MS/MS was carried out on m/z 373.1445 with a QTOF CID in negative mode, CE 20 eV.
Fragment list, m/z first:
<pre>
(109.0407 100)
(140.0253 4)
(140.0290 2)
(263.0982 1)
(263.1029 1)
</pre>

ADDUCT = [M-H]-
FORMULA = C19H23ClN4O2
FRAGMENTS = 109.0407 C5H5N2O-
SMILES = Cc1ccc(NC(=O)CNC2(c3noc(C4CC4)n3)CCCC2)cc1Cl
NAME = N-(3-chloro-4-methylphenyl)-2-{[1-(5-cyclopropyl-1,2,4-oxadiazol-3-yl)cyclopentyl]amino}acetamide
